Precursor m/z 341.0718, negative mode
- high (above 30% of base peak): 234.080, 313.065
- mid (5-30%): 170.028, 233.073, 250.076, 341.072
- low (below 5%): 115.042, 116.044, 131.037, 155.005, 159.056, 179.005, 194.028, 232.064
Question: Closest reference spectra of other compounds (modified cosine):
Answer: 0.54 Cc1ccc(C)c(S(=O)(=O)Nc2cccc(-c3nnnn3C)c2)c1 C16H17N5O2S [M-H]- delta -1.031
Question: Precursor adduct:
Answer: [M-H]-
Question: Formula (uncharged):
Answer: C16H14N4O3S
Question: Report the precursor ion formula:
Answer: C16H13N4O3S-
Question: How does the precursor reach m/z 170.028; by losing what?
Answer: C9H5N3O
Question: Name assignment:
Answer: N-(4-methanesulfonylphenyl)-2-(1H-1,2,3-triazol-1-yl)benzamide
Question: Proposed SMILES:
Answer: CS(=O)(=O)c1ccc(NC(=O)c2ccccc2-n2ccnn2)cc1
Question: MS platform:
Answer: Bruker timsTOF Pro 2
Question: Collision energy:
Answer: 20/40/60 eV combined
Question: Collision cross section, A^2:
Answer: 181.2
